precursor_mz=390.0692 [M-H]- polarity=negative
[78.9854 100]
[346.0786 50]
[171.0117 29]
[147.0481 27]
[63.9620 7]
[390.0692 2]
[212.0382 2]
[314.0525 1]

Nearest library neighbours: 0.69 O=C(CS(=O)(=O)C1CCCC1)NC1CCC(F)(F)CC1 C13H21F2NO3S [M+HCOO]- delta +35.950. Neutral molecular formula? C15H21NO7S2. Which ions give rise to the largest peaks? 346.0786 C14H20NO5S2-, 171.0117 C7H7O3S-, 147.0481 C6H11O2S-, 78.9854 CH3O2S-, 63.9620 O2S-. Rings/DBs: 6. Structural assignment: COc1ccc(S(=O)(=O)N2CCCC(S(C)(=O)=O)CC2)cc1C(=O)O. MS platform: Orbitrap ID-X. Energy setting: NCE 20%.
